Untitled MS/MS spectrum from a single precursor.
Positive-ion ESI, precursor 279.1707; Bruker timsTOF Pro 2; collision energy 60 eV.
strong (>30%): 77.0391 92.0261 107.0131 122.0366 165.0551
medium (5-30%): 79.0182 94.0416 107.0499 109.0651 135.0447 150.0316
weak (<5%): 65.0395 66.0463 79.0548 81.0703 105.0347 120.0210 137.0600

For [M+H]+ the neutral molecule weighs 279.1707 - 1.0073 = 278.1634.
Candidates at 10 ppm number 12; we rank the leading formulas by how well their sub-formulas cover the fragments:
C15H22N2O3 +1.4 ppm, 99%
C8H19FN8O2 +6.9 ppm, 41%
C13H24F2N2S +2.1 ppm, 20%
C9H23N6O2P +5.1 ppm, 16%
Formula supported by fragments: C15H22N2O3, +1.4 ppm, RDBE 6.
Fragment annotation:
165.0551 C9H9O3+, loss of C6H14N2
150.0316 C8H6O3+, loss of C7H17N2
135.0447 C8H7O2+, loss of C7H16N2O; methylenedioxybenzyl or methoxybenzoyl
122.0366 C7H6O2+, loss of C8H17N2O
109.0651 C7H9O+, loss of C8H14N2O2
94.0416 C6H6O+, loss of C9H17N2O2
92.0261 C6H4O+, loss of C9H19N2O2
79.0182 C5H3O+, loss of C10H20N2O2
77.0391 C6H5+, loss of C9H18N2O3; phenyl
Taken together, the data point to COc1ccc(C(=O)NC2CCNCC2C)c(OC)c1 (C15H22N2O3).
